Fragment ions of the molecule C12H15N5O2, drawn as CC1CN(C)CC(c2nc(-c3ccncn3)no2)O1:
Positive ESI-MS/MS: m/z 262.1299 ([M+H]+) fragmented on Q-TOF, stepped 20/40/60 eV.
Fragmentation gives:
m/z,int (%)
70.066,4
79.030,5
84.081,16
86.097,34
96.081,2
106.040,11
114.092,100
121.051,3
140.071,2
149.046,2
177.078,2
262.131,77
CCS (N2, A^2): 169.1
